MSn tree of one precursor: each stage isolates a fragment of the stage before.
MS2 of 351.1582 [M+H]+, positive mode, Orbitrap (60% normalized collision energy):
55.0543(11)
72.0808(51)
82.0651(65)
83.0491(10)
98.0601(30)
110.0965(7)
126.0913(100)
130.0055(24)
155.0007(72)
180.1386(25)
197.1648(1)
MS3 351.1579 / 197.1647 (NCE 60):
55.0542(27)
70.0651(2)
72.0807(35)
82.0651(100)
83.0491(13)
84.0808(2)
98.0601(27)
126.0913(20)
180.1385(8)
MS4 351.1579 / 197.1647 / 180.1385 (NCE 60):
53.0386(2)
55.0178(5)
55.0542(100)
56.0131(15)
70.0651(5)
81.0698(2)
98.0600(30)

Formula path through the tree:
C17H24ClN4O2+, minus C6H3ClN2O gives C11H21N2O+, minus H3N gives C11H18NO+
Identify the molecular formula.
C17H23ClN4O2
Annotated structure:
O=C(CC1CCN(C(=O)Nc2cc(Cl)ccn2)CC1)N1CCCC1
